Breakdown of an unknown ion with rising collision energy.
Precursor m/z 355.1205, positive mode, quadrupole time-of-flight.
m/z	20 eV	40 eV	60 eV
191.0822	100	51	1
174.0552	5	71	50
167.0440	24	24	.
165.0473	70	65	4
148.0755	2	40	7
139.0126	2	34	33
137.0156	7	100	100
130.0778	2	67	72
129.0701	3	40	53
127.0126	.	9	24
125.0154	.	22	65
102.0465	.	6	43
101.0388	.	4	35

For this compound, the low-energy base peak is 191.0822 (C10H11N2O2+) and the high-energy base peak is 137.0156 (C8H6Cl+).
{"adduct": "[M+H]+", "formula": "C20H19ClN2O2", "smiles": "O=C1CCc2cc(C(=O)NC3(c4ccc(Cl)cc4)CCC3)ccc2N1"}
